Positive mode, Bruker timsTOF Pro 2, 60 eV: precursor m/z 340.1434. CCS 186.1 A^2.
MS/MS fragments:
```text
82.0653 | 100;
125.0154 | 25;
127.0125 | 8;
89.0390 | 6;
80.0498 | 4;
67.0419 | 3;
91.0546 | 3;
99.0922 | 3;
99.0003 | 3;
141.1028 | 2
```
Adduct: [M+H]+
Neutral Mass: 339.1350
Precursor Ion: C16H23ClN3O3+
Diagnostic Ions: 125.0154 = chlorobenzyl, 91.0546 = benzyl/tropylium
Formula: C16H22ClN3O3
Groups: amide; methoxy; tertiary amine; benzene ring; pyrrolidine; aryl chloride
Smiles: COc1ccc(Cl)cc1CNC(=O)CN1CCC(NC(C)=O)C1
